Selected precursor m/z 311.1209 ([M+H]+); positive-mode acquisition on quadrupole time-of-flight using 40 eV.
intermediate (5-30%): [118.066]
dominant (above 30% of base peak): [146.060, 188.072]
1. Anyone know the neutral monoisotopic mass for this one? 310.1129
2. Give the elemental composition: C15H16F2N2O3
3. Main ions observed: 146.060 C9H8NO+, 118.066 C8H8N+
4. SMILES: CC(=O)N1CCc2cc(C(=O)N3CC(OC(F)F)C3)ccc21
